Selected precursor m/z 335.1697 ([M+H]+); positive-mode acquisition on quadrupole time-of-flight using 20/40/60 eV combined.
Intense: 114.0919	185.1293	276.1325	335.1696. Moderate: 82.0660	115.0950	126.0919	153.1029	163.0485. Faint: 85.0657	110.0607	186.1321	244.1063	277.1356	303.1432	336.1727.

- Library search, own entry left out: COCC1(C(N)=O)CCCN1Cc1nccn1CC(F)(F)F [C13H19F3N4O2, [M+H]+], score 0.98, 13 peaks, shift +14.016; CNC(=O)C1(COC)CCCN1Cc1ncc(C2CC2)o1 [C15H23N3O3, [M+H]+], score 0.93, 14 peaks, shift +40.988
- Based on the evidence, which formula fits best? C14H21F3N4O2
- The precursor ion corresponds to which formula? C14H22F3N4O2+
- Double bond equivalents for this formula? 5
- Structure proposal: CNC(=O)C1(COC)CCCN1Cc1nccn1CC(F)(F)F
- Compound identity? 2-(methoxymethyl)-N-methyl-1-{[1-(2,2,2-trifluoroethyl)-1H-imidazol-2-yl]methyl}pyrrolidine-2-carboxamide
